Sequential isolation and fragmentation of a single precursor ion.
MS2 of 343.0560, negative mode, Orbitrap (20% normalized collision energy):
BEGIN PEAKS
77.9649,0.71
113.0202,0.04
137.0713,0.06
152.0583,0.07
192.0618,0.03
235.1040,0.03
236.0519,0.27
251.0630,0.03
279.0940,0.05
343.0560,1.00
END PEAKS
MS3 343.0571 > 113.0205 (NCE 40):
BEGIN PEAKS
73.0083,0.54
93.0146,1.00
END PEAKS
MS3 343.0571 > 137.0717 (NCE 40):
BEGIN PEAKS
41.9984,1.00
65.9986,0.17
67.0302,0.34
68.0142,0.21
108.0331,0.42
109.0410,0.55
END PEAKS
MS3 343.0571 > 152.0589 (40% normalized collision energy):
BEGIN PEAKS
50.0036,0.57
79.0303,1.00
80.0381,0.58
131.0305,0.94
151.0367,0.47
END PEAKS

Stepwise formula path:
C14H13F2N2O4S- -(C8H10N2O4S)-> C6H3F2-
C14H13F2N2O4S- -(C7H4F2O3S)-> C7H9N2O-
C14H13F2N2O4S- -(C7H5F2O2S)-> C7H8N2O2-
adduct	[M-H]-
formula	C14H14F2N2O4S
smiles	CC1=NS(=O)(=O)N(CC)C=C1C(=O)OCc1cc(F)cc(F)c1
name	3,5-DIFLUOROBENZYL 2-ETHYL-5-METHYL-2H-1,2,6-THIADIAZINE-4-CARBOXYLATE 1,1-DIOXIDE
